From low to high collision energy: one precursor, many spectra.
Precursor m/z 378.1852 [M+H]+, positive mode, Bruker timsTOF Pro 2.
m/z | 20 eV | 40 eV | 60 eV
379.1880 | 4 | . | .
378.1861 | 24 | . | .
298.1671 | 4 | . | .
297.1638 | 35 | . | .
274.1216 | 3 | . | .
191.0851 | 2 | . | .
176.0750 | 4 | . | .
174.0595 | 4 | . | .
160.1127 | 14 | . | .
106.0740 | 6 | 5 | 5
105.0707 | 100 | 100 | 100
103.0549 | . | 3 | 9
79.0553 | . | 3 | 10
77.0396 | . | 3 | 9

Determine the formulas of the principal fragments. 160.1127 C11H14N+, 105.0707 C8H9+. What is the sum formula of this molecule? C19H27N3O3S. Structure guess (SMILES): C#CCN(Cc1ccc(C)cc1)C(=O)NC1CCN(S(=O)(=O)CC)CC1.
